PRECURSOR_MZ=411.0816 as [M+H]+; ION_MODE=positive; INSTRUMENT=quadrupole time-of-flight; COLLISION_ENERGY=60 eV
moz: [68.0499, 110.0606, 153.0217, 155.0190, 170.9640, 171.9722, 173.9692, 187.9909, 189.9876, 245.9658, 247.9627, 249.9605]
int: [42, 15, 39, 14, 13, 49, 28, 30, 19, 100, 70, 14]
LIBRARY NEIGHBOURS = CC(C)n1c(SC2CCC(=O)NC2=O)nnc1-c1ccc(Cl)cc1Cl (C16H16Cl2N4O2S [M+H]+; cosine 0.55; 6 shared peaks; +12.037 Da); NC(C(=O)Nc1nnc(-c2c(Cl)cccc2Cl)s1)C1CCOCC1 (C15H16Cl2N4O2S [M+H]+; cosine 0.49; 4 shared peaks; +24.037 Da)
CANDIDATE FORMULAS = C18H20Cl2N4OS (+2.0 ppm), C15H16FN6O3PS (+4.1 ppm), C17H8F6N6 (+7.0 ppm); 252 CHNOPSFCl formulas within 10 ppm
FORMULA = C18H20Cl2N4OS
FRAGMENTS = 245.9658 C8H6Cl2N3S+, 187.9909 C8H2N3OS+, 68.0499 C4H6N+
SMILES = c1(-c2ccc(Cl)cc2Cl)nnc(SCc2c(C)noc2C)n1CC(C)C
